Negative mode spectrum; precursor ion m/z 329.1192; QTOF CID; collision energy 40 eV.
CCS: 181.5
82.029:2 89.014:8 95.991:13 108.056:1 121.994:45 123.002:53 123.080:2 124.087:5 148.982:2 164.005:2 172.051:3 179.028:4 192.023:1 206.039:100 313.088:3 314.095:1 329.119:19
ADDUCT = [M-H]-
NEUTRAL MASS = 330.1263
FORMULA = C15H18N6OS
FRAGMENTS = 206.039 C9H8N3OS-, 123.002 C5H3N2S-, 121.994 C5H2N2S-, 95.991 C4H2NS-, 89.014 C5HN2-
SMILES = CC(C)c1nnc2n1CCN(CC(=O)Nc1sccc1C#N)C2
